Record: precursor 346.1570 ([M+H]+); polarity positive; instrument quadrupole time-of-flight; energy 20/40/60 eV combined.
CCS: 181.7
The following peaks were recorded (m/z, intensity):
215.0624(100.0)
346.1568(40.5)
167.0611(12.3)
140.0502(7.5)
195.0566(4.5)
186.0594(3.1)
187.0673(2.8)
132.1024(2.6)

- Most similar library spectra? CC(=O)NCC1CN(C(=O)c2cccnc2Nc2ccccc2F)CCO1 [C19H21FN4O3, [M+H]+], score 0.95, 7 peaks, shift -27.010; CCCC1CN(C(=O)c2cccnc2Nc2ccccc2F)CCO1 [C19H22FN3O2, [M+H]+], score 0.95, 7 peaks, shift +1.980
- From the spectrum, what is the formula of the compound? C18H20FN3O3
- Deduce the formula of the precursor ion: C18H21FN3O3+
- Which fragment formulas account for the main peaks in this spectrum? 215.0624 C12H8FN2O+, 186.0594 C11H7FN2+
- Connectivity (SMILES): COCC1CN(C(=O)c2cccnc2Nc2ccccc2F)CCO1
